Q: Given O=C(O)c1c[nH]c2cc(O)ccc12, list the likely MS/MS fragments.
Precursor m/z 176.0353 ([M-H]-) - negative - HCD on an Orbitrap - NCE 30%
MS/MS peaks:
m/z 104.051; ab 5 | m/z 131.038; ab 9 | m/z 132.046; ab 100
